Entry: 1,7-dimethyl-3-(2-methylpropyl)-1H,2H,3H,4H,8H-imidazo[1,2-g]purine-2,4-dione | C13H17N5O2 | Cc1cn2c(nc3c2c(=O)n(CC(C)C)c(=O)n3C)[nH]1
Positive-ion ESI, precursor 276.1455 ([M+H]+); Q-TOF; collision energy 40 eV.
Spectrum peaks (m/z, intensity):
# small peaks
121.0634, 174.0777
# mid-size peaks
81.0451, 135.0669, 162.0545, 176.0936, 202.0728
# big peaks
108.0561, 122.0716, 149.0827, 177.0777, 220.0835
CCS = 165.7
